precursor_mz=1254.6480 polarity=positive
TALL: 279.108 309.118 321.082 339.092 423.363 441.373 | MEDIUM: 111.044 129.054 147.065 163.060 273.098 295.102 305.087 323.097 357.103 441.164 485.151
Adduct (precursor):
[M+NH4]+
What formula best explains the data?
C59H96O27
Which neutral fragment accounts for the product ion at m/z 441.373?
C29H51NO25
Which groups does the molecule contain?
carboxylic acid, alcohol, glycoside
Compound:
Primulic acid 2
Inferred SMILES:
CC1OC(OC2C(OC3C(O)C(C(=O)O)OC(OC4CCC5(C)C(CCC6(C)C5CCC57OCC8(CCC(C)(C)CC85)C(O)CC67C)C4(C)C)C3OC3OC(CO)C(OC4OCC(O)C(O)C4O)C(O)C3O)OC(CO)C(O)C2O)C(O)C(O)C1O
What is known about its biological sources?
Primula veris
MS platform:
Orbitrap ID-X
Which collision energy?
NCE 15%
